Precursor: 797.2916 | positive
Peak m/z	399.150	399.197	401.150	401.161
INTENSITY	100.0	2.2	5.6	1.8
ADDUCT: [2M+H]+
FORMULA: C20H22N4O3S
INSTRUMENT: Bruker timsTOF Pro 2
COLLISION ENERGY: 40 eV
CCS: 221.4
